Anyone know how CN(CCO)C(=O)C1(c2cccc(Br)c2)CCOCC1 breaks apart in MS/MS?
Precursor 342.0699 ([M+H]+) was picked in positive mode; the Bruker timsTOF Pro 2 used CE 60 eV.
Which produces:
89.039:3 90.047:8 102.047:25 104.063:29 115.055:49 116.062:29 117.070:10 127.055:4 128.063:14 129.071:100[C10H9+] 130.078:93[C10H10+] 141.071:24[C11H9+] 142.078:28[C11H10+] 145.066:6 154.950:3[C6H4Br+] 168.966:65[C7H6Br+] 180.966:26[C8H6Br+] 182.981:5[C8H8Br+]
CCS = 166.6
